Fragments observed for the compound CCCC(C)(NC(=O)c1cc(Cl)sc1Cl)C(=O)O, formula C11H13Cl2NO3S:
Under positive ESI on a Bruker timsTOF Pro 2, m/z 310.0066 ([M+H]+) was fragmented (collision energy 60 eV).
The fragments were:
strong:
106.9457,150.9181 [C4HCl2S+],178.9125 [C5HCl2OS+]
medium:
115.9490 [C4HClS+]
